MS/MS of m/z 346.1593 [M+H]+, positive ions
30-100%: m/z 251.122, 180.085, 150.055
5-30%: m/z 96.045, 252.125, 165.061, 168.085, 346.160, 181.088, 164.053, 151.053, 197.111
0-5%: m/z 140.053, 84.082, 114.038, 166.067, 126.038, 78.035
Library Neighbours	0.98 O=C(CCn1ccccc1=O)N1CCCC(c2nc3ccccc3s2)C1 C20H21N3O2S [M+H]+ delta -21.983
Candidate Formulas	C15H24FN3O3S (-0.6 ppm), C13H26F2NO5P (+1.0 ppm), C18H23N3O2S (+2.7 ppm); 59 CHNOPSFCl formulas within 10 ppm
Formula	C18H23N3O2S
Smiles	CCc1csc(C2CCCN(C(=O)CCn3ccccc3=O)C2)n1
Instrument	Bruker timsTOF Pro 2
Collision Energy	20/40/60 eV combined
Ccs	173.5
